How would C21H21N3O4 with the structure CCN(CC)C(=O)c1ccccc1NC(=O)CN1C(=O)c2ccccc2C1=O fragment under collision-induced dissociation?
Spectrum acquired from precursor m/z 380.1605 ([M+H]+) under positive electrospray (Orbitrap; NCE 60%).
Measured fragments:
74.0963=93.7
104.0256=16.2
160.0392=94.7
233.0709=7.1
245.0709=18.4
261.0657=26.9
262.0497=6.6
289.0609=100.0
